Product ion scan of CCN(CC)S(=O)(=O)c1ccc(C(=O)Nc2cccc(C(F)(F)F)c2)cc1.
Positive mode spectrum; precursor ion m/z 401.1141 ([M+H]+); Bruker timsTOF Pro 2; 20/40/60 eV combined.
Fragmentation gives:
72.0809 9 (C4H10N+)
77.0386 12 (C6H5+)
104.0256 8 (C7H4O+)
105.0335 22 (C7H5O+)
176.1074 28
240.0690 31 (C11H14NO3S+)
381.1076 7 (C18H19F2N2O3S+)
401.1140 100 (C18H20F3N2O3S+)
Ion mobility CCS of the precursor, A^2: 190.3
